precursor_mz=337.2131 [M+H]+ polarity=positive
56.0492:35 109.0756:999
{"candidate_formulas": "C15H29FN2O5 (-0.7 ppm), C19H24N6 (-1.3 ppm), C21H27F3 (-2.0 ppm), C17H33ClO4 (-2.7 ppm); 12 CHNOPSFCl formulas within 5 ppm", "formula": "C19H24N6", "fragments": "109.0756 C6H9N2+, 56.0492 C3H6N+", "groups": "tertiary amine; benzene ring; piperidine; pyrazole", "smiles": "Cc1c(CN2CCC(c3nncn3-c3ccccc3)CC2)cnn1C", "instrument": "Orbitrap ID-X", "collision_energy": "NCE 60"}
